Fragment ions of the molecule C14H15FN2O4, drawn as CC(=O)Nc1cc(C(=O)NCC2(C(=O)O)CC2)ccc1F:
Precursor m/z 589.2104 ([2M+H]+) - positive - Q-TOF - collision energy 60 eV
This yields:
180.0461 100 C9H7FNO2+
277.0981 10 C14H14FN2O3+
138.0342 4
99.0442 4 C5H7O2+
179.0608 3
Collision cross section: 226.3
